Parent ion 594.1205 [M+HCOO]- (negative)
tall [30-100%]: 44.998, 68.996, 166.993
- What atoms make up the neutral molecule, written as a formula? C24H21F6NO7
- Assign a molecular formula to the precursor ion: C25H22F6NO9-
- What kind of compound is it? Benzodioxoles
- Substructures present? alcohol, carbamate, benzene ring, piperidine, trifluoromethyl
- Structural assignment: O=C(OC(C(F)(F)F)C(F)(F)F)N1CCC(C(O)(c2ccc3c(c2)OCO3)c2ccc3c(c2)OCO3)CC1
- What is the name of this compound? KML-29
- Instrument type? Orbitrap ID-X, MSn scans merged into one pseudo-MS2
- Which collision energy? stepped or merged NCE 15/20/40/60
